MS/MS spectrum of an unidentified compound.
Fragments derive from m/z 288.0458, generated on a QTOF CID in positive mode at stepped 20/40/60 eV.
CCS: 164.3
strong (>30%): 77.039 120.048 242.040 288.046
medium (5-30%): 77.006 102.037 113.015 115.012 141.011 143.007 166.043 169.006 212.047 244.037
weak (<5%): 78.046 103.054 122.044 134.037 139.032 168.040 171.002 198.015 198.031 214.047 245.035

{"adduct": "[M+H]+", "formula": "C12H14ClNO3S", "groups": "carboxylic acid, tertiary amine, benzene ring, aryl chloride", "smiles": "OC(=O)C(c1cccc(Cl)c1)N1CCS(=O)CC1", "name": "2-(3-chlorophenyl)-2-(1-oxo-1lambda4-thiomorpholin-4-yl)acetic acid"}
